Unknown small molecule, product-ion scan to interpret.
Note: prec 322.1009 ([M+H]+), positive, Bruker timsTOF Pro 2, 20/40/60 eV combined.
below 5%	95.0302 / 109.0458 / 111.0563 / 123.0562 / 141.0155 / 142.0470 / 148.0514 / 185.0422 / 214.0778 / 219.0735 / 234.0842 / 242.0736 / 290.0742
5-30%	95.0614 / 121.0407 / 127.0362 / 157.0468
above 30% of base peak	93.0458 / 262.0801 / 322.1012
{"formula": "C15H13F2N3O3", "smiles": "COC(=O)C(NC(=O)c1cnc(C)cn1)c1cc(F)ccc1F"}
